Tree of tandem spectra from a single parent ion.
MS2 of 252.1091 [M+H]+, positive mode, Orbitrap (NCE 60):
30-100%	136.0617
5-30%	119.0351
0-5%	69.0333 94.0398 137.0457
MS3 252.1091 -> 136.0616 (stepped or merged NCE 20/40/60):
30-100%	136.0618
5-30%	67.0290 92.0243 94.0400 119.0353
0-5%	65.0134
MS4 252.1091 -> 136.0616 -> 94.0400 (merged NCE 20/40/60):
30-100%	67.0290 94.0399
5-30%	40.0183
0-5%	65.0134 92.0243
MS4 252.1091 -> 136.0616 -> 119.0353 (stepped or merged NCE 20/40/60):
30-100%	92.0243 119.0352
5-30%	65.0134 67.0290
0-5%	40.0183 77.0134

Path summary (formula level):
C10H14N5O3+ -(C5H8O3)-> C5H6N5+ -(CH2N2)-> C4H4N3+
C10H14N5O3+ -(C5H8O3)-> C5H6N5+ -(H3N)-> C5H3N4+
formula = C10H13N5O3
np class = Carbohydrates / Nucleosides
smiles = Nc1ncnc2c1ncn2C1OC(CO)CC1O
name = Cordycepin
reported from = Cordyceps militaris, Ophiocordyceps sinensis and 1 more
